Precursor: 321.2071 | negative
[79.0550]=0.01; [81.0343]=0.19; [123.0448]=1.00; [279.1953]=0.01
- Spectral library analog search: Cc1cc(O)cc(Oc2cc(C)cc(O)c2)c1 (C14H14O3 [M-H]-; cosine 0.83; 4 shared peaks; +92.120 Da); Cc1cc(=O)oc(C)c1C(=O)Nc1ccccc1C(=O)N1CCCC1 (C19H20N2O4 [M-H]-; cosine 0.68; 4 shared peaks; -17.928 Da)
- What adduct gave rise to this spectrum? [M-H]-
- what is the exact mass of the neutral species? 322.2144
- Which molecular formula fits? C19H30O4
- What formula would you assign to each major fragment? 123.0448 C7H7O2-; 81.0343 C5H5O-
- Assign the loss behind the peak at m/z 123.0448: C12H22O2
- Structural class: Fatty alcohols
- Annotated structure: C(CCCCCC(C)O)CCCC(=O)Cc1cc(O)cc(O)c1
- Proposed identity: 1-(3,5-dihydroxyphenyl)-12-hydroxytridecan-2-one
- Instrument: Orbitrap ID-X
- Energy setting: NCE 45%
